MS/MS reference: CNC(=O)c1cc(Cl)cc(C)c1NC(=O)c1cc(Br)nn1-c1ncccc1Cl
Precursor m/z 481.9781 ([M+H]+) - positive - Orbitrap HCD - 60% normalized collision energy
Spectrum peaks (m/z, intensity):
dominant (> 30 %): m/z 283.9223 [C9H4BrClN3O+], 205.0039, 195.0195, 194.0004 [C9H5ClNO2+], 177.0089 [C8H4ClN3+], 130.0054
intermediate (5–30 %): m/z 301.9328, 190.9451, 172.9345 [C4H2BrN2O+], 138.0105 [C7H5ClN+], 111.9951 [C5H3ClN+], 91.0542 [C7H7+]
minor (≤ 5 %): m/z 279.0085, 255.9267 [C8H4BrClN3+], 244.0394, 160.0503, 151.0059 [C7H4ClN2+], 113.1072, 99.0917, 97.0759
